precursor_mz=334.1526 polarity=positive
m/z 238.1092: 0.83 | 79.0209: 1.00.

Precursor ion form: [M+Na]+
Exact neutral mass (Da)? 311.1634
Elemental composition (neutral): C18H21N3O2
What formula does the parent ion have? C18H21N3NaO2+
Top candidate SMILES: Cc1cccc(CCC(=O)N2CCC(Oc3ncccn3)C2)c1
Which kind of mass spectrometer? Orbitrap ID-X
Collision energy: NCE 45
